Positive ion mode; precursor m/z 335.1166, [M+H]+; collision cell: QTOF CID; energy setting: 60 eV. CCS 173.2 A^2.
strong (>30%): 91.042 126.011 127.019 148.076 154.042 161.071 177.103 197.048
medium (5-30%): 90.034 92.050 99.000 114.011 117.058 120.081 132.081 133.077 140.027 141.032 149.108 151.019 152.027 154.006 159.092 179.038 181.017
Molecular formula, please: C17H19ClN2O3. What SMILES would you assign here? COc1ccccc1OC(C)CNC(=O)c1c(Cl)ccnc1C.
